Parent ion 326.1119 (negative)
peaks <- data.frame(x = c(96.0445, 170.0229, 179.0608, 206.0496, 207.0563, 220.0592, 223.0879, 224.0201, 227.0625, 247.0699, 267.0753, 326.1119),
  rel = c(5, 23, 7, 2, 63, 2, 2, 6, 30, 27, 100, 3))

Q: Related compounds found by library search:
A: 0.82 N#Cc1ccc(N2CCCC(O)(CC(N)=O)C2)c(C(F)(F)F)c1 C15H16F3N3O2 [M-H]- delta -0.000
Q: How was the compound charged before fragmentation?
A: [M-H]-
Q: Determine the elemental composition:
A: C15H16F3N3O2
Q: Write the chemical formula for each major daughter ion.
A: 267.0753 C13H10F3N2O-; 227.0625 C13H8FN2O-; 170.0229 C8H3F3N-
Q: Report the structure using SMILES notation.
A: N#Cc1cc(N2CCCC(O)(CC(N)=O)C2)ccc1C(F)(F)F
Q: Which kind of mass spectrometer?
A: Bruker timsTOF Pro 2
Q: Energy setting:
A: 20 eV
Q: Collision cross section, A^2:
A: 169.4
